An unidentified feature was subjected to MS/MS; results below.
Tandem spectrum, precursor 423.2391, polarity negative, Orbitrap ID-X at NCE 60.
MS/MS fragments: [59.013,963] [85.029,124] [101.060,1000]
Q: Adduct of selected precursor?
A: [M-H]-
Q: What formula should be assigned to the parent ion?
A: C23H35O7-
Q: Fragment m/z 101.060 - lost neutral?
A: C18H26O5
Q: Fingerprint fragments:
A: 59.013 = acetate or sugar cross-ring ion
Q: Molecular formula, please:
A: C23H36O7
Q: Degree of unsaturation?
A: 6
Q: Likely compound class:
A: Organic acids and derivatives > Hydroxy acids and derivatives > Medium-chain hydroxy acids and derivatives
Q: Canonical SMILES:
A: CCC(C)C(=O)OC1CC(O)C=C2C=CC(C)C(CCC(O)CC(O)CC(=O)O)C21
Q: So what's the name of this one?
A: pravastatin
